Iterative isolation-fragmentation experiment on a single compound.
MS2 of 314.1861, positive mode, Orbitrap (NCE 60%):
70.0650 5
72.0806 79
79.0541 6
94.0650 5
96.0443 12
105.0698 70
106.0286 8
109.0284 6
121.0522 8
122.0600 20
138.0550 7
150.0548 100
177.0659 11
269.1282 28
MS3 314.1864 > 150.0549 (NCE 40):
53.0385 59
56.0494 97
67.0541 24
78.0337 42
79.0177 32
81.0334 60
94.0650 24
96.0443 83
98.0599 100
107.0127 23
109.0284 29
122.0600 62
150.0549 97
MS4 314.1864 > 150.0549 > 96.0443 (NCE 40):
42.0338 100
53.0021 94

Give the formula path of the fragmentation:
C18H24N3O2+ -(C10H16N2)-> C8H8NO2+ -(C3H2O)-> C5H6NO+
Q: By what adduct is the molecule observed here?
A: [M+H]+
Q: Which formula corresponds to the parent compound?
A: C18H23N3O2
Q: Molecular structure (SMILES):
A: Cc1cccc(CNC(=O)c2ccc(=O)n(CCN(C)C)c2)c1
Q: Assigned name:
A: 1-[2-(DIMETHYLAMINO)ETHYL]-N-[(3-METHYLPHENYL)METHYL]-6-OXO-1,6-DIHYDROPYRIDINE-3-CARBOXAMIDE
